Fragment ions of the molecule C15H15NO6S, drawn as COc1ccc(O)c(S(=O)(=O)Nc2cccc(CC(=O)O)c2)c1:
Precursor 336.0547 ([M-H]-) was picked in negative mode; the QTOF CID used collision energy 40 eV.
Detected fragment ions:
79.019[3] C5H3O-
95.014[3]
107.014[5] C6H3O2-
108.021[9] C6H4O2-
122.037[7] C7H6O2-
123.008[100]
138.032[20]
170.976[5] C6H3O4S-
187.007[7] C7H7O4S-
277.043[11] C13H11NO4S-
Collision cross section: 173.3
